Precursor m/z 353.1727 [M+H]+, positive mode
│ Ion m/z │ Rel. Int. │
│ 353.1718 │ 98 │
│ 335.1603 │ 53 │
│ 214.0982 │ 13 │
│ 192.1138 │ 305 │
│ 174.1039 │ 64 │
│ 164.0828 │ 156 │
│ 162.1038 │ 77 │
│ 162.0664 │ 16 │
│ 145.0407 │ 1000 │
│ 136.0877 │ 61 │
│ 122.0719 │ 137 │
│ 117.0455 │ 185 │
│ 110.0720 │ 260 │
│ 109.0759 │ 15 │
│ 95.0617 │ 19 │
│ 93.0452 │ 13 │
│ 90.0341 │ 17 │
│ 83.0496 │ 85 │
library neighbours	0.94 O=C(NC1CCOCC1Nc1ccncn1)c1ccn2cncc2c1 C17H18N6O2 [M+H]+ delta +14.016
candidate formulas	C12H25ClF4N4O (+0.3 ppm), C15H21FN6O3 (-1.4 ppm), C18H20N6O2 (+1.8 ppm), C16H25N4O3P (-2.9 ppm), C16H30FO3PS (+4.8 ppm); 58 CHNOPSFCl formulas within 10 ppm
formula	C18H20N6O2
fragments	192.1138 C10H14N3O+, 164.0828 C8H10N3O+, 162.1038 C9H12N3+, 145.0407 C8H5N2O+, 122.0719 C6H8N3+, 117.0455 C7H5N2+, 110.0720 C5H8N3+, 83.0496 C5H7O+
groups	amide, pyridine, imidazole, pyrimidine
smiles	c1(C(=O)NC2CCOCC2Nc2ccnc(C)n2)ccn2cncc2c1
name	N-[(3S,4S)-3-[(2-methylpyrimidin-4-yl)amino]oxan-4-yl]imidazo[1,5-a]pyridine-7-carboxamide
instrument	Bruker timsTOF Pro 2
collision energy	40 eV
ccs	193.1
